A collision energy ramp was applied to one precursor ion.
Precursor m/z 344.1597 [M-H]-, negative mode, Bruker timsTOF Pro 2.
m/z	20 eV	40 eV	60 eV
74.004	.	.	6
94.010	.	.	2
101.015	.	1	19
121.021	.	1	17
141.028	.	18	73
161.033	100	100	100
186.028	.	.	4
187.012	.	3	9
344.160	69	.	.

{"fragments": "161.033 C6H4F3N2-, 121.021 C6H2FN2-", "formula": "C16H22F3N3O2", "smiles": "CC(C)CC1(CO)CCCN1C(=O)Nc1ccc(C(F)(F)F)nc1"}
